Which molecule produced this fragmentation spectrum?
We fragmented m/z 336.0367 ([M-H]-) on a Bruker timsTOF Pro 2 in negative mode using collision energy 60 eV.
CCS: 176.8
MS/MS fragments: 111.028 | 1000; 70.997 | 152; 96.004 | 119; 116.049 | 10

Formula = C15H15NO4S2
Smiles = OC(=O)C1Cc2ccccc2N1S(=O)(=O)c1cc(C)c(C)s1
